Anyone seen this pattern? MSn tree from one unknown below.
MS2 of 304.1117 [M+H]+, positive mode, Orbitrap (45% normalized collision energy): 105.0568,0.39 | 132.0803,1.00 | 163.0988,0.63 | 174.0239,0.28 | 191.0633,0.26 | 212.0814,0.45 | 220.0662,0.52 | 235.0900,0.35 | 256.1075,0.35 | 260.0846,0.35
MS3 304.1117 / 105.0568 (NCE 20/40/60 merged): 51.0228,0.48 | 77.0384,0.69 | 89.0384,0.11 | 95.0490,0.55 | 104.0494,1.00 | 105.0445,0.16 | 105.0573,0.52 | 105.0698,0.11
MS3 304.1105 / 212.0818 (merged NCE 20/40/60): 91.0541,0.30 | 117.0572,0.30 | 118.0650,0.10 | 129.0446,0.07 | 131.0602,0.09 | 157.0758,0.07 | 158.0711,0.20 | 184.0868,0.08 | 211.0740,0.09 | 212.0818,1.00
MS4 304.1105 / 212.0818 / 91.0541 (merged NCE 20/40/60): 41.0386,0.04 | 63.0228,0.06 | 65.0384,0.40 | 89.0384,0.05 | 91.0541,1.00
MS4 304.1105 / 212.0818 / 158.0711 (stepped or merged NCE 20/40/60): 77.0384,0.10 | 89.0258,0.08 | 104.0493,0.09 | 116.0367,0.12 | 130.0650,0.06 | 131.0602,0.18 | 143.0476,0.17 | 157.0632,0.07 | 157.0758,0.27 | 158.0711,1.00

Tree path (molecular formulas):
C15H18N3O2S+, minus C8H11N2O2S gives C7H7N+
C15H18N3O2S+, minus C3H8OS gives C12H10N3O+, minus C3H2O gives C9H8N3+
{"formula": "C15H17N3O2S", "smiles": "CSc1nccc(Oc2ccc(N3CCOCC3)cc2)n1"}
